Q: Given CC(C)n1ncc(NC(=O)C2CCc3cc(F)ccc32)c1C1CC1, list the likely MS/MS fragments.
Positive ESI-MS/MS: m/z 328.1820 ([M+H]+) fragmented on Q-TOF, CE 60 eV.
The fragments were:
strong (>30%): 135.0608 [C9H8F+] 115.0545 [C9H7+]
medium (5-30%): 133.0453 [C9H6F+] 109.0452 [C7H6F+]
weak (<5%): 80.0501 96.0561
CCS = 180.3
